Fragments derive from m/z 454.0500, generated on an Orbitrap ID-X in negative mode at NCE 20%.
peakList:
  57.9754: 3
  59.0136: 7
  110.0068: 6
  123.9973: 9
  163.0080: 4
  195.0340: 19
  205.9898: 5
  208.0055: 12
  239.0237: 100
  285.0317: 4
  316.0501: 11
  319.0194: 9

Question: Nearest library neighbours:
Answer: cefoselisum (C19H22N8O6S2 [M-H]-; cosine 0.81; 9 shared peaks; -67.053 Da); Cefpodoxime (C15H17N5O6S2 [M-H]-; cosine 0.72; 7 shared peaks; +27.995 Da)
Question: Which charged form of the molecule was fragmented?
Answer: [M-H]-
Question: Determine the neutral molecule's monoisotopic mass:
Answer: 455.0569
Question: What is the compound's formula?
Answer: C16H17N5O7S2
Question: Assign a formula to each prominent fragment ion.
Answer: 195.0340 C7H7N4OS-; 163.0080 C6H3N4S-; 123.9973 C4H2N3S-; 110.0068 C5H4NS-; 59.0136 C2H3O2-; 57.9754 CNS-
Question: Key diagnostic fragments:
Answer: 59.0136 = acetate or sugar cross-ring ion
Question: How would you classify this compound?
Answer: Beta lactams
Question: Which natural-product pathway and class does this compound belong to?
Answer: Amino acids and Peptides / β-lactams / Cephalosporins
Question: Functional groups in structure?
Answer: carboxylic acid, ester, amide, lactam, thioether, thiazole
Question: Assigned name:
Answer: cefotaxime
Question: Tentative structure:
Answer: CON=C(C(=O)NC1C(=O)N2C(C(=O)O)=C(COC(C)=O)CSC12)c1csc(N)n1
Question: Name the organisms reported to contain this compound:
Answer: Melodinus khasianus, Melodinus cochinchinensis
